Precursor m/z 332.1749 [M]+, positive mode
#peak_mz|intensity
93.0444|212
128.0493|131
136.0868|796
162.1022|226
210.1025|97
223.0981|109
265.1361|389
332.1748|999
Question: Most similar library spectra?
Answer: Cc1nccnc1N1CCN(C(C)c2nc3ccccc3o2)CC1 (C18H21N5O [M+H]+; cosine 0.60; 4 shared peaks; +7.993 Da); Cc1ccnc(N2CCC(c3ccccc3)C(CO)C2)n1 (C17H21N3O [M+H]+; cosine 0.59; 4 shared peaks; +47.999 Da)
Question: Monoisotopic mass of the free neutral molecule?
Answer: 332.1749
Question: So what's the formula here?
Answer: C19H20N6
Question: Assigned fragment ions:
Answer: 223.0981 C13H11N4+; 210.1025 C13H12N3+; 162.1022 C9H12N3+; 136.0868 C7H10N3+; 93.0444 C5H5N2+
Question: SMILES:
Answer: Cc1nccc(N2CCN(c3cc(-c4ccccc4)ncn3)CC2)n1
Question: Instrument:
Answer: Orbitrap ID-X, MSn scans merged into one pseudo-MS2
Question: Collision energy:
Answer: merged NCE 20/30/40/60
